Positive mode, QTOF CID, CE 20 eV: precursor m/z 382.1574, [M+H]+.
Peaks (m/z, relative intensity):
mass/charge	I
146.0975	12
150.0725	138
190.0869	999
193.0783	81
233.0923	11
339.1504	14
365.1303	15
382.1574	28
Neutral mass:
381.1489
What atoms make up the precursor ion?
C21H21FN3O3+
Annotate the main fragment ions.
193.0783 C10H10FN2O+; 150.0725 C9H9FN+
m/z 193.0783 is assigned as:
C10H10FN2O+
Neutral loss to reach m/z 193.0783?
C11H11NO2
Predicted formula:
C21H20FN3O3
Rings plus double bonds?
13
List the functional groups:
amide; carbamate; benzene ring; indole; aryl fluoride
Enter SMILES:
c1(N2CCOC2=O)cccc(C(C)NC(=O)c2cc3c(C)c(F)ccc3[nH]2)c1
